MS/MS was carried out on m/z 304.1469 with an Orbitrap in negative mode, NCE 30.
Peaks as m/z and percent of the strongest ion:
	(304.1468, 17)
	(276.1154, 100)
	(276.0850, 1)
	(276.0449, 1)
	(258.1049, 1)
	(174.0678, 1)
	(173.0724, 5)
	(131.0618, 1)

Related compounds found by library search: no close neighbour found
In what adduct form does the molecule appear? [M-H]-
Which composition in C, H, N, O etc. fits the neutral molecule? C19H19N3O
In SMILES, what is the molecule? Cc1nc2c(C(=O)NC3(c4ccccc4)CCC3)cccc2[nH]1
